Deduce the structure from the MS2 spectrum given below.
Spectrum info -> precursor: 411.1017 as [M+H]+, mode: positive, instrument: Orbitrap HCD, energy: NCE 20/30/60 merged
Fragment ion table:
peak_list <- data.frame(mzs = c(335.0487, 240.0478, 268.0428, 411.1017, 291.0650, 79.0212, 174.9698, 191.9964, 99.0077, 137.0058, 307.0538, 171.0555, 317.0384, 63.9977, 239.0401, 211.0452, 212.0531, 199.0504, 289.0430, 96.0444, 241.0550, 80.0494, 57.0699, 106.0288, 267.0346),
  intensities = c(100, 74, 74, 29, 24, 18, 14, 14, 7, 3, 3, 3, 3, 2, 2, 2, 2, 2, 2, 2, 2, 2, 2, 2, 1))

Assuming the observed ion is [M+H]+, M is 411.1017 - 1.0073 = 410.0944 Da.
My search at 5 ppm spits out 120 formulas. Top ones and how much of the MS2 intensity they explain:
C13H20ClFN6O4S +1.2 ppm, 82%
C12H20FN6O5PS +1.6 ppm, 92%
C21H18N2O5S +1.9 ppm, 100%
C21H18N2O5S accounts for the largest share of fragment intensity and is selected (+1.9 ppm, RDBE 14).
Main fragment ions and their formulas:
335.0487 C18H11N2O3S+, loss of C3H8O2
307.0538 C17H11N2O2S+, loss of C4H8O3
268.0428 C15H10NO2S+, loss of C6H9NO3
240.0478 C14H10NOS+, loss of C7H9NO4
99.0077 C4H3O3+, loss of C17H16N2O2S
Interpreted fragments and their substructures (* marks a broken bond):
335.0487 *C(=O)C1=C(N)Oc2c(c(=O)sc3ccccc23)C1c1cccnc1
307.0538 *C1=C(N)Oc2c(c(=O)sc3ccccc23)C1c1cccnc1
268.0428 *Oc1c(C(*)c2cccnc2)c(=O)sc2ccccc12
Answer: C21H18N2O5S, COCCOC(=O)C1=C(N)Oc2c(c(=O)sc3ccccc23)C1c1cccnc1
Stereochemistry: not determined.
